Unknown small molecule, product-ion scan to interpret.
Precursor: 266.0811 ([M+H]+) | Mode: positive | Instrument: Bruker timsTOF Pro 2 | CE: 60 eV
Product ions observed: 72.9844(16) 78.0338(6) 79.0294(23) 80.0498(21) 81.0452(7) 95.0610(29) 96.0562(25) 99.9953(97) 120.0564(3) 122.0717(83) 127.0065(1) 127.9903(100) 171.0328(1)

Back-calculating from [M+H]+, 266.0811 - 1.0073 yields a neutral mass of 265.0738 Da.
Of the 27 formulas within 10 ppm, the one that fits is C11H12ClN5O (+3.0 ppm, RDBE 8).
Fragment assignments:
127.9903 C5H3ClNO+, loss of C6H10N4
122.0717 C6H8N3+, loss of C5H5ClN2O
99.9953 C4H3ClN+, loss of C7H10N4O
96.0562 C4H6N3+, loss of C7H7ClN2O
95.0610 C5H7N2+, loss of C6H6ClN3O
81.0452 C4H5N2+, loss of C7H8ClN3O
79.0294 C4H3N2+, loss of C7H10ClN3O
These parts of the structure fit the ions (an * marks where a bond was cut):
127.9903 *C(=O)c1cc(Cl)c[nH]1
122.0717 *CCNc1ncccn1
99.9953 *c1cc(Cl)c[nH]1
96.0562 *Nc1ncccn1
Formula C11H12ClN5O - structure O=C(NCCNc1ncccn1)c1cc(Cl)c[nH]1.
